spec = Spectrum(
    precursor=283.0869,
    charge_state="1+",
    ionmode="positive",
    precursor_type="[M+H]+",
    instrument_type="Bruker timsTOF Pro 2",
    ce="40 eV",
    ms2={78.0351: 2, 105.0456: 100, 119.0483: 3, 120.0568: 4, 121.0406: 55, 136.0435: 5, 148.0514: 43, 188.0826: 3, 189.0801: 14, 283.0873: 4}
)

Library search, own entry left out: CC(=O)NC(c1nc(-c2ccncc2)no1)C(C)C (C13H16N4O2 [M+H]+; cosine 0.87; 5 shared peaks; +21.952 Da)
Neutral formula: C11H14N4O3S
Key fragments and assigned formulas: 148.0514 C7H6N3O+, 136.0435 C4H10NO2S+, 120.0568 C6H6N3+
Propose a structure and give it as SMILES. CC(C)(NS(C)(=O)=O)c1nc(-c2ccncc2)no1
